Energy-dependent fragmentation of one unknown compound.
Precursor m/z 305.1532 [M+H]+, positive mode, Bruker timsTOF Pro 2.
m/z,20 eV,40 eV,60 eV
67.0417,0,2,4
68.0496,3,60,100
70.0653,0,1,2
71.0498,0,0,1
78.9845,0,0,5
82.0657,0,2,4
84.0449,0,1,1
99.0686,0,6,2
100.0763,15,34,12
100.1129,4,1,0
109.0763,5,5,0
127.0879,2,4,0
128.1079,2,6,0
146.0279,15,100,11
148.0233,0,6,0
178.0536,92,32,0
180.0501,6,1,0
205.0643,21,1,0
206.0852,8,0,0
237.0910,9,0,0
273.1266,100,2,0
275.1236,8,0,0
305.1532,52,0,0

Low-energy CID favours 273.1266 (C12H21N2O3S+), whereas high-energy CID favours 68.0496 (C4H6N+).
- What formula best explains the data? C13H24N2O4S
- Connectivity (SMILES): COC1CC(C(=O)N(C)CC2CCC2)N(S(C)(=O)=O)C1
- Proper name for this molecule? (2R,4S)-N-(cyclobutylmethyl)-1-methanesulfonyl-4-methoxy-N-methylpyrrolidine-2-carboxamide
